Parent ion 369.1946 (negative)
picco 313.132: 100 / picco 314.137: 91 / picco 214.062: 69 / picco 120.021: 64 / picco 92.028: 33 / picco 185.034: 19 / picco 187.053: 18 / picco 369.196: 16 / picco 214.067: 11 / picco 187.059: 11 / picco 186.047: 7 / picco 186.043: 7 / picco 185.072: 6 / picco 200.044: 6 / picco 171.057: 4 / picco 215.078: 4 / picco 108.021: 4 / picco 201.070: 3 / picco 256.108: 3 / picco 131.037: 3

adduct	[M-H]-
formula	C20H26N4O3
smiles	O=C(Nc1cnn(CCN2CCOCC2)c1)c1ccc(OCC2CC2)cc1
instrument	Bruker timsTOF Pro 2
collision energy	40 eV
ccs	209.0
